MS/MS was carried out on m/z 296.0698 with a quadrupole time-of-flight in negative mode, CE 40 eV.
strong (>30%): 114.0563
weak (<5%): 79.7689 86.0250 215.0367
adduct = [M-H]-
formula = C14H16ClNO4
precursor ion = C14H15ClNO4-
fragments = 114.0563 C5H8NO2-; 86.0250 C3H4NO2-
groups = carboxylic acid, amide, methoxy, benzene ring, aryl chloride
smiles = C1CC1N(CC(=O)O)C(=O)Cc1ccc(OC)cc1Cl
